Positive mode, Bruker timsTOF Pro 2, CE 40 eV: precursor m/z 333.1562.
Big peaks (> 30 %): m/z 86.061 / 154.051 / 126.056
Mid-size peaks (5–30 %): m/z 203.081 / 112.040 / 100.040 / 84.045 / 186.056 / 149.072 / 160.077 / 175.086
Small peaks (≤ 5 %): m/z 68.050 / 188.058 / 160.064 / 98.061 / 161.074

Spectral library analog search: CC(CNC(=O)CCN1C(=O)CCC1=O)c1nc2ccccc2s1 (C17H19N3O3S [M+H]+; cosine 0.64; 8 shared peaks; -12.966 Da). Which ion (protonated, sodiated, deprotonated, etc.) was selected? [M+H]+. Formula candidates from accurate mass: C16H20N4O4 (+1.4 ppm), C9H17F5N8 (-2.1 ppm), C17H16N8 (-2.6 ppm), C11H18F2N8O2 (-9.5 ppm); 48 CHNOPSFCl formulas within 10 ppm. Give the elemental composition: C16H20N4O4. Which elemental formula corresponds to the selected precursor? C16H21N4O4+. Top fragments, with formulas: 203.081 C11H11N2O2+; 126.056 C6H8NO2+; 86.061 C4H8NO+. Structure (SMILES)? CNC(=O)CCNC(=O)CCc1nc(-c2ccc(OC)cc2)no1.
